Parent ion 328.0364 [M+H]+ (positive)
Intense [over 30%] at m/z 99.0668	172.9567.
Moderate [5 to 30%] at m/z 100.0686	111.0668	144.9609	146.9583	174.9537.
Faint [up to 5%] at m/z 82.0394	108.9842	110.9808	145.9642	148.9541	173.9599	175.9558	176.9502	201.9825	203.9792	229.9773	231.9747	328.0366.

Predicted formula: C12H11Cl2N5O2
Which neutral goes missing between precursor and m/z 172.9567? C5H9N5O
Annotated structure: n1[nH]c(C)nc1NC(=O)CNC(=O)c1ccc(Cl)cc1Cl
MS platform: Bruker timsTOF Pro 2
CE: 20/40/60 eV combined
Collision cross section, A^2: 175.4
